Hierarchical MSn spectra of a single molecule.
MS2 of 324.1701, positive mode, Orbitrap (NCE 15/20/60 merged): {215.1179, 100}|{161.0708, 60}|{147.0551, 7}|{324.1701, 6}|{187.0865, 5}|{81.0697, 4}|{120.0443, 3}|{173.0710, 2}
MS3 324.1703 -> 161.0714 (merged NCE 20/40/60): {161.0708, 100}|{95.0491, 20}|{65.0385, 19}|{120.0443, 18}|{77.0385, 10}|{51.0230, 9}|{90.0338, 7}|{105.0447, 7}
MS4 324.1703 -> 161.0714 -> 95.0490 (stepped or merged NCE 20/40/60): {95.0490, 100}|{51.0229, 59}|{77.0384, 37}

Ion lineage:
C19H22N3O2+ -(C10H13NO)-> C9H9N2O+ -(C3H2N2)-> C6H7O+
{"adduct": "[M+H]+", "formula": "C19H21N3O2", "smiles": "Cc1cc(OCC2CCCN(c3nc4ccccc4o3)C2)ccn1", "name": "2-(3-{[(2-methylpyridin-4-yl)oxy]methyl}piperidin-1-yl)-1,3-benzoxazole"}
